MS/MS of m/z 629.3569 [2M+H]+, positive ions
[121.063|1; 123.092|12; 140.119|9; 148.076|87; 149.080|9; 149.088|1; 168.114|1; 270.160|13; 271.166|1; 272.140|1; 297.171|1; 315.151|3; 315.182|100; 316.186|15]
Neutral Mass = 314.1743
Formula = C17H22N4O2
Fragments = 315.182 C17H23N4O2+; 270.160 C16H20N3O+; 148.076 C9H10NO+; 140.119 C7H14N3+; 123.092 C7H11N2+
Smiles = n1(C(C)C)ccc(CNC(=O)C2NCCOc3ccccc32)n1
Instrument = Bruker timsTOF Pro 2
Collision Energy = 40 eV
Ccs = 246.3
